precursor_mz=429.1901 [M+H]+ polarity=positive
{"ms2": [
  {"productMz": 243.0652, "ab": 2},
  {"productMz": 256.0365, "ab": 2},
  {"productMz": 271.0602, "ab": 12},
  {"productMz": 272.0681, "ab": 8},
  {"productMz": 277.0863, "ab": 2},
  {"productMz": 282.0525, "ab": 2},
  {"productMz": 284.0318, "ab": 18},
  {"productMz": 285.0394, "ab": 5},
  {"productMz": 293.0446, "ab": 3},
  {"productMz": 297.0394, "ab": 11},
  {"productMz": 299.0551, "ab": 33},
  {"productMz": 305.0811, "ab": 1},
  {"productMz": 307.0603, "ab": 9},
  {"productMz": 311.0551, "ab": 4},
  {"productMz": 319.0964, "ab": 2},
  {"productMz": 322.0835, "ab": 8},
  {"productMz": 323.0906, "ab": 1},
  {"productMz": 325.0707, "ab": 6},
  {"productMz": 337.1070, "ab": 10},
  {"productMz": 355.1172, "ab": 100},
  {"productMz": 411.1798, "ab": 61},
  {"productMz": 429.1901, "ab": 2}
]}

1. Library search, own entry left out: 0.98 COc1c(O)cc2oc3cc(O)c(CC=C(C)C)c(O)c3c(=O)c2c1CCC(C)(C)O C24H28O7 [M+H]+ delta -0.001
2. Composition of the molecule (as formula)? C24H28O7
3. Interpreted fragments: 411.1798 C24H27O6+; 355.1172 C20H19O6+; 337.1070 C20H17O5+; 307.0603 C18H11O5+; 299.0551 C16H11O6+; 297.0394 C16H9O6+; 284.0318 C15H8O6+; 271.0602 C15H11O5+
4. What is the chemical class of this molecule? Organoheterocyclic compounds / Benzopyrans
5. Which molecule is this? Cratoxylone
6. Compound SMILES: COc1c(O)cc2oc3cc(O)c(CCC(C)(C)O)c(O)c3c(=O)c2c1CC=C(C)C
7. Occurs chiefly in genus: Garcinia
8. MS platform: Orbitrap ID-X
9. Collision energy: stepped or merged NCE 15/20/60
